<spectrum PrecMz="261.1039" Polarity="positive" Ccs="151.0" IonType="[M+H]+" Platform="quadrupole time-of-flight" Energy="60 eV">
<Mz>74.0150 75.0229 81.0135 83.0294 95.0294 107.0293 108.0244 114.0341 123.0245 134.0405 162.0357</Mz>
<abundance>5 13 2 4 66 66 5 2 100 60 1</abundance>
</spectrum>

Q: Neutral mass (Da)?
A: 260.0961
Q: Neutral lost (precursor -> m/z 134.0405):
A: C6H9NO2
Q: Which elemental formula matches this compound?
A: C14H13FN2O2
Q: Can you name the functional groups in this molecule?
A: amide, benzene ring, aryl fluoride
Q: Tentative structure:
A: CC1CN(C(=O)c2ncoc2-c2ccccc2F)C1
Q: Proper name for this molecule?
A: 5-(2-fluorophenyl)-4-(3-methylazetidine-1-carbonyl)-1,3-oxazole
